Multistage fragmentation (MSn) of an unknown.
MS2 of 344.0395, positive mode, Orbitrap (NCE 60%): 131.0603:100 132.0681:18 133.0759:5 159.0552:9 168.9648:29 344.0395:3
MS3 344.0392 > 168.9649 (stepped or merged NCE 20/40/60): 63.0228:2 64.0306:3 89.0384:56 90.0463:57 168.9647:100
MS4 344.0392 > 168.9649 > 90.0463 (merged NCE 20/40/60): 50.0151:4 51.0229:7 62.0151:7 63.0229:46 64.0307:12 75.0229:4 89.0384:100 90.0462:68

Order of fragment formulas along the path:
C16H15BrN3O+ -(C9H9N3O)-> C7H6Br+ -(Br)-> C7H6+
Adduct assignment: [M+H]+
What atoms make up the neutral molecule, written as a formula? C16H14BrN3O
Compound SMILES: c1c(Br)cccc1CNC(=O)Cc1c[nH]c2ncccc12
Record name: N-[(3-BROMOPHENYL)METHYL]-2-{1H-PYRROLO[2,3-B]PYRIDIN-3-YL}ACETAMIDE
